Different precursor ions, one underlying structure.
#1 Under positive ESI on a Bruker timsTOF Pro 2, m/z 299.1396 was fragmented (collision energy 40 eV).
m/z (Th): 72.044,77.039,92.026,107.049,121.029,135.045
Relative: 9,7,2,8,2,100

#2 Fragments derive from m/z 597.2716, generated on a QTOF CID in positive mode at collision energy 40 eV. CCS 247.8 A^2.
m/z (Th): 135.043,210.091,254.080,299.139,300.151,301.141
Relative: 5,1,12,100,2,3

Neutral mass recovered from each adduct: 298.1323 from 299.1396 as [M+H]+, 298.1322 from 597.2716 as [2M+H]+.
What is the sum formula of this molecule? C17H18N2O3
Annotated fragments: from the [2M+H]+ precursor, 299.139 C17H19N2O3+, 254.080 C15H12NO3+, 135.043 C8H7O2+
Q: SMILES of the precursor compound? c1cc(NC(=O)c2ccc(OC)cc2)ccc1C(=O)N(C)C
What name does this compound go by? N-[4-(dimethylcarbamoyl)phenyl]-4-methoxybenzamide
